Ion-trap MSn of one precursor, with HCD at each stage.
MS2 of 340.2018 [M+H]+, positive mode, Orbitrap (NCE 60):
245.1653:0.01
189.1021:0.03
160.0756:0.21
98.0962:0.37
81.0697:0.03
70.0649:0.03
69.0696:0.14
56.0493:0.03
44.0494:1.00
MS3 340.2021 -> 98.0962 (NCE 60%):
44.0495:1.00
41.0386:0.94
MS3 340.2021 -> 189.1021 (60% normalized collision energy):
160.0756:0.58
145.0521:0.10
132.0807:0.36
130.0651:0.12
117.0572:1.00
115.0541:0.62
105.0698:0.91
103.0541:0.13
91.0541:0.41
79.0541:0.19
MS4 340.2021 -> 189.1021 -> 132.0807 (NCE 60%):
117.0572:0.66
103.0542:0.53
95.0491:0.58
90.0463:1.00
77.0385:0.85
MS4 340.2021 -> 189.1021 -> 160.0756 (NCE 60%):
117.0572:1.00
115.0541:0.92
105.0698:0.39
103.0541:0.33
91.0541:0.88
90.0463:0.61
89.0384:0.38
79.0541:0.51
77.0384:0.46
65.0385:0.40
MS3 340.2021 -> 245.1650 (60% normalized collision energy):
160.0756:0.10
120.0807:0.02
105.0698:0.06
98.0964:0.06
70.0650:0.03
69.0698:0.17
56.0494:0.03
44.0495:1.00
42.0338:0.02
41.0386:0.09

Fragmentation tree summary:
C20H26N3O2+ -(C14H14N2O2)-> C6H12N+
C20H26N3O2+ -(C9H13NO)-> C11H13N2O+ -(C2H3NO)-> C9H10N+
C20H26N3O2+ -(C9H13NO)-> C11H13N2O+ -(CH3N)-> C10H10NO+
C20H26N3O2+ -(C5H5NO)-> C15H21N2O+
FORMULA: C20H25N3O2
SMILES: Cc1cc(C)cc(NC(=O)N2CCCC(COc3ccncc3)C2)c1
